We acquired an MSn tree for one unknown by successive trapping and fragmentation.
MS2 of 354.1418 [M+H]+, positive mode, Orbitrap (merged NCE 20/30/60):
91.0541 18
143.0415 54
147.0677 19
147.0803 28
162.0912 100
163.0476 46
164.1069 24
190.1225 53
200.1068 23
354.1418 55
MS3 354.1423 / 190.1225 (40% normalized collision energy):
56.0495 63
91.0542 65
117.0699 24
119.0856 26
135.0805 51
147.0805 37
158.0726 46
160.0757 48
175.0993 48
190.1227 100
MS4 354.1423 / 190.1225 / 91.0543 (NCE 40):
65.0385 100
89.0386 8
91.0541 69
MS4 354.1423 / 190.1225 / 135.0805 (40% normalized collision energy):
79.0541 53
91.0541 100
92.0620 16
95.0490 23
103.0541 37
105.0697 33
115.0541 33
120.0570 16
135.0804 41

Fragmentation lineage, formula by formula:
C17H19F3N3O2+, minus C5H3F3N2O gives C12H16NO+, minus C5H9NO gives C7H7+
C17H19F3N3O2+, minus C5H3F3N2O gives C12H16NO+, minus C3H5N gives C9H11O+
formula: C17H18F3N3O2
smiles: c1cc2c(c(OC)c1)CN(C(=O)C(C)n1ccc(C(F)(F)F)n1)CC2
